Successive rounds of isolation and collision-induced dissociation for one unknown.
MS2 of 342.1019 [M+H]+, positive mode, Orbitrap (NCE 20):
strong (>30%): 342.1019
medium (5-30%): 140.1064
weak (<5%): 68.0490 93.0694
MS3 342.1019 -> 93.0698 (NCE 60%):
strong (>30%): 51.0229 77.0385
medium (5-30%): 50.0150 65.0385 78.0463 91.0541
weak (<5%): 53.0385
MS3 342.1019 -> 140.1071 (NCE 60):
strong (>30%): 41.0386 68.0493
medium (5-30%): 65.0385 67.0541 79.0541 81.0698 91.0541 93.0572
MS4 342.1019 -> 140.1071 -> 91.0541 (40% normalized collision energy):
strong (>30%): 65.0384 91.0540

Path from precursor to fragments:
C17H22Cl2NO2+ -(C10H13Cl2NO2)-> C7H9+
C17H22Cl2NO2+ -(C9H8Cl2O)-> C8H14NO+ -(CH7NO)-> C7H7+
formula	C17H21Cl2NO2
smiles	COC1CC2CCC(C1)N2C(=O)CCc1ccc(Cl)c(Cl)c1
